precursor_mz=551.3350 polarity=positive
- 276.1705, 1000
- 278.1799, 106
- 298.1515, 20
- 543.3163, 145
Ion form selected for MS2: [2M+H]+. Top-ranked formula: C15H21N3O2. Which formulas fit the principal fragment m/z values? 276.1705 C15H22N3O2+. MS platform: Bruker timsTOF Pro 2. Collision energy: 20 eV. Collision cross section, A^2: 229.9.
